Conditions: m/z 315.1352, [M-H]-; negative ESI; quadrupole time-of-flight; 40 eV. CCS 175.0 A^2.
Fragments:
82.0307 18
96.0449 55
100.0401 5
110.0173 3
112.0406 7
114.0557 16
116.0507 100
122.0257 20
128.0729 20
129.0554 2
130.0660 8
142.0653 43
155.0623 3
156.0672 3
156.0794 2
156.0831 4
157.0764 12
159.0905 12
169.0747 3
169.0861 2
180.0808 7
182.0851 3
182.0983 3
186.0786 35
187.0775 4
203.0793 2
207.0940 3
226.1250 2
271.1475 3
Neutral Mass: 316.1423
Precursor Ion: C17H19N2O4-
Fragments: 186.0786 C8H12NO4-; 142.0653 C10H8N-; 122.0257 C6H4NO2-; 116.0507 C8H6N-; 96.0449 C5H6NO-
Formula: C17H20N2O4
Rdbe: 9
Groups: carboxylic acid; amide; benzene ring; indole
Smiles: C(c1c[nH]c2ccccc12)C(NC(=O)C1CC1OCC)C(=O)O
